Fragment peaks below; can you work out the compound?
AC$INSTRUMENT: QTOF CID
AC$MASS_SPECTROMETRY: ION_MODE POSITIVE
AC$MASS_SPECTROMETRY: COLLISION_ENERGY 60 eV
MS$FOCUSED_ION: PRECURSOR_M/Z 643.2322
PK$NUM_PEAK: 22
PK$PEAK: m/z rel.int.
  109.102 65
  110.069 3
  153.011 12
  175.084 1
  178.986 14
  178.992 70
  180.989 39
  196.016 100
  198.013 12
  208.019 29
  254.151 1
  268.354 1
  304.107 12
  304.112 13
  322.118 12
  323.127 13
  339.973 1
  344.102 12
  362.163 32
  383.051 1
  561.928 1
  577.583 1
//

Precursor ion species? [2M+H]+
What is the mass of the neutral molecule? 321.1132
Composition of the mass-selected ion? C34H41Cl2N2O6+
What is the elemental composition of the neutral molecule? C17H20ClNO3
Double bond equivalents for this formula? 8
Which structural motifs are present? amide; alcohol; benzene ring; furan; aryl chloride
Give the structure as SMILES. O=C(NCC1CCCC(CO)C1)c1cc2cc(Cl)ccc2o1
